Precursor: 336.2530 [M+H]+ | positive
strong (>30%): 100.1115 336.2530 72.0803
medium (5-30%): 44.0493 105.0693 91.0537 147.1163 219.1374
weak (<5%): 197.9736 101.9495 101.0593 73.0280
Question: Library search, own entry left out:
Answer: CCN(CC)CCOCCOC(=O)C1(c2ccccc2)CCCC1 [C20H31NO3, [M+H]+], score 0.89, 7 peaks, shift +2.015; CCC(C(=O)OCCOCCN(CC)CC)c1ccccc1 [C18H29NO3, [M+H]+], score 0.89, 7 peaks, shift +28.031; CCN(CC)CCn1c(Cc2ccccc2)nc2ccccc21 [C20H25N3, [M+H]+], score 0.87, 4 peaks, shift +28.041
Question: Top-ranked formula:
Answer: C20H33NO3
Question: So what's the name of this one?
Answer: Oxeladin
Question: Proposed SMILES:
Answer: CCN(CC)CCOCCOC(=O)C(CC)(CC)c1ccccc1
Question: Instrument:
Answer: Orbitrap ID-X
Question: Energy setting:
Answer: stepped or merged NCE 20/30/60
